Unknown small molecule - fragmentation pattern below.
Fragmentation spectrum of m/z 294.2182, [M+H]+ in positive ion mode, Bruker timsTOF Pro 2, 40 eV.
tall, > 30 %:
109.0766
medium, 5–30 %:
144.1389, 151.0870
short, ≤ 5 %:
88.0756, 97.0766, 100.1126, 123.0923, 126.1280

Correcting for [M+H]+, the parent compound comes out at 294.2182 - 1.0073 = 293.2109 Da.
8 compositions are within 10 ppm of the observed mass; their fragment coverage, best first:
C16H27N3O2 +2.0 ppm, 100%
C9H24FN9O +7.3 ppm, 18%
C13H28FN3O3 -1.9 ppm, 16%
C14H32NO3P -3.6 ppm, 16%
C13H31N3O2S -9.5 ppm, 16%
We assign C16H27N3O2, which fits the MS/MS peaks best (+2.0 ppm; RDBE = 5).
Major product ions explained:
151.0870 C8H11N2O+, loss of C8H17NO
144.1389 C8H18NO+, loss of C8H10N2O
109.0766 C6H9N2+, loss of C10H19NO2
Parts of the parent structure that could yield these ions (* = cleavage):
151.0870 *C(=O)CCc1cnn(C)c1C
144.1389 *N1CCCOC(C(C)C)C1
109.0766 *Cc1cnn(C)c1C
Record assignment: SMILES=C1CCN(C(=O)CCc2cnn(C)c2C)CC(C(C)C)O1; formula=C16H27N3O2
